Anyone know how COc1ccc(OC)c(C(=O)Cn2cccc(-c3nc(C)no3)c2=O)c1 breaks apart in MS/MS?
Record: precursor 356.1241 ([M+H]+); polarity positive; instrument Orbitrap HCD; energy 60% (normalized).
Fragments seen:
productMz: [69.0446, 91.0541, 121.0647, 123.0803, 135.0440, 151.0752, 164.0467, 175.0754]
relInt: [31, 44, 100, 19, 23, 33, 77, 81]
